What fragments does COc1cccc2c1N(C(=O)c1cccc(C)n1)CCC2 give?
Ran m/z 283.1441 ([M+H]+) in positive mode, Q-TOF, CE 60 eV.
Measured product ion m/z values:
> 30 %	92.0500
5–30 %	65.0388	103.0547	131.0497	148.0759
≤ 5 %	130.0655	133.0530	146.0602	147.0675
